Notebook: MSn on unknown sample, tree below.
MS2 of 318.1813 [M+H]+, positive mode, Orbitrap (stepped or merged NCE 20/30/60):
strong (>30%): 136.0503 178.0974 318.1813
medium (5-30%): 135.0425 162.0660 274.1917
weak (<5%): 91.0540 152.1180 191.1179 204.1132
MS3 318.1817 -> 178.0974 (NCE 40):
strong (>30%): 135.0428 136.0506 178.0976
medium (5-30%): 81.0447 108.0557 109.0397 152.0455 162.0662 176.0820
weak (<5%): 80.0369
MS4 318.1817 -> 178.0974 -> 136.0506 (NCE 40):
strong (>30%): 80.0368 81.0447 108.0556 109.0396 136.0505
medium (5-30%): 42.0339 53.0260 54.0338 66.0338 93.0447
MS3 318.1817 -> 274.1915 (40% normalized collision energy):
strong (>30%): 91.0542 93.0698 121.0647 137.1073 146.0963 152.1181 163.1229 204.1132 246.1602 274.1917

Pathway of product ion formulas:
C17H24N3O3+ -(C8H12O2)-> C9H12N3O+ -(C3H6)-> C6H6N3O+
C17H24N3O3+ -(CO2)-> C16H24N3O+
Which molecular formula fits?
C17H23N3O3
Resolved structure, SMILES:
CC(C)Cc1ncc(NC(=O)C2(C(=O)O)CC3(CCC3)C2)cn1
